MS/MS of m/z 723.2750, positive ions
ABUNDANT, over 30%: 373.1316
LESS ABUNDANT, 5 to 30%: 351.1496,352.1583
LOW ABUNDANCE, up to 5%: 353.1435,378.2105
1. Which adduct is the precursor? [2M+Na]+
2. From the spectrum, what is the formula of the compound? C16H22N4O3S
3. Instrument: Bruker timsTOF Pro 2
4. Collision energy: stepped 20/40/60 eV
5. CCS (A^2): 252.6
